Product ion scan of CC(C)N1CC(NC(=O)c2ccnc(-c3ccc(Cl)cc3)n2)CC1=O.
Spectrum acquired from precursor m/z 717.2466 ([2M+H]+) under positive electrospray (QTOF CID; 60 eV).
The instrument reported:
strong (>30%): 126.092
medium (5-30%): 84.045 234.044
weak (<5%): 189.020
